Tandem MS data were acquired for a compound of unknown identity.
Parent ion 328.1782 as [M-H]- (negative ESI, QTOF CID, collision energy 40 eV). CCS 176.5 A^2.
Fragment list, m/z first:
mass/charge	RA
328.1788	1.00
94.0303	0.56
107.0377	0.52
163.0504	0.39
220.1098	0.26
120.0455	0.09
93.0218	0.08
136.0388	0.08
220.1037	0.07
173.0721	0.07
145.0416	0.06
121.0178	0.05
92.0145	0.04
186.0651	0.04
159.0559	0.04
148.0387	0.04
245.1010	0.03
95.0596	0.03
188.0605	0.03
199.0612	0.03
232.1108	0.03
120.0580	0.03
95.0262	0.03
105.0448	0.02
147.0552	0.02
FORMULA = C17H23N5O2
SMILES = CCn1ccnc1CN1CCCN(C(=O)c2cccnc2O)CC1
